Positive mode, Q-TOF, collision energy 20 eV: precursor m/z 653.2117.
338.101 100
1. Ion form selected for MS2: [2M+Na]+
2. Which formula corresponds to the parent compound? C17H17NO5
